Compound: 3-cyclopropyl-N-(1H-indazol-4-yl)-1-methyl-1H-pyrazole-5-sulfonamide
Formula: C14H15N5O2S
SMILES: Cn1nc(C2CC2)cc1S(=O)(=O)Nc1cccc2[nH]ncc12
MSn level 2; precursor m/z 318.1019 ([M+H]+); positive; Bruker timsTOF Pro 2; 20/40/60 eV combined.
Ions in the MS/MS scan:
> 30 % at m/z 318.103 [C14H16N5O2S+].
5–30 % at m/z 133.064 / 187.055 [C7H11N2O2S+] / 132.057 [C7H6N3+] / 254.141 / 105.047 / 80.051 / 81.058 / 121.077 [C7H9N2+] / 123.093 [C7H11N2+] / 95.062.
≤ 5 % at m/z 122.084 [C7H10N2+] / 104.051 [C7H6N+] / 93.058 [C6H7N+] / 94.066.
